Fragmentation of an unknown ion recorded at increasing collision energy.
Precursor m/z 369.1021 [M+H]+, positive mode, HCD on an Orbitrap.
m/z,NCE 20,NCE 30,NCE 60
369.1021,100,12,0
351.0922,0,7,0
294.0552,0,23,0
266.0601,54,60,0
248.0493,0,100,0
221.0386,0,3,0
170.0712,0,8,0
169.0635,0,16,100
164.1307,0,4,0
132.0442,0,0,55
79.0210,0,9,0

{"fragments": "248.0493 C11H10N3O2S+", "formula": "C18H16N4O3S", "class": "Benzenoids > Benzene and substituted derivatives > Anilides", "smiles": "c1ccccc1NC(=O)c1nc(-c2ccc(S(C)(=O)=O)cc2)cnc1N"}
